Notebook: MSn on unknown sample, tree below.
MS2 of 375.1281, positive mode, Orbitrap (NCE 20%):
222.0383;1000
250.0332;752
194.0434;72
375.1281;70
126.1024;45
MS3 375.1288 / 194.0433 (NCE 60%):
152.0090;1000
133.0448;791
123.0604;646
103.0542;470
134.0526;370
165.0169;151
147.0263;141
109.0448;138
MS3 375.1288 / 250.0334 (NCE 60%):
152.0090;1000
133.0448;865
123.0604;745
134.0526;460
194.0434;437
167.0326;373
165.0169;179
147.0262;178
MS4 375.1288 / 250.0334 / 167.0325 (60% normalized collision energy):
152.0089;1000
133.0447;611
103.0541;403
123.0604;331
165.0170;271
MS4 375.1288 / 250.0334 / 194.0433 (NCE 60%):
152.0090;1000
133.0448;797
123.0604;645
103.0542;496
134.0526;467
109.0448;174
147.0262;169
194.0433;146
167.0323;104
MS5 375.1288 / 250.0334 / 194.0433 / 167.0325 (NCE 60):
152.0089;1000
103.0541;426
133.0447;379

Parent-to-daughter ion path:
C18H20FN4O2S+, minus C8H11N3O2 gives C10H9FNS+
C18H20FN4O2S+, minus C6H11N3 gives C12H9FNO2S+, minus C2O2 gives C10H9FNS+, minus CHN gives C9H8FS+
In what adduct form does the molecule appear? [M+H]+
Which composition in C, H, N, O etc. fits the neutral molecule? C18H19FN4O2S
Deduced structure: O=c1sc(C)c(-c2ccc(F)cc2)n1CC(=O)Nc1cn(C)nc1CC
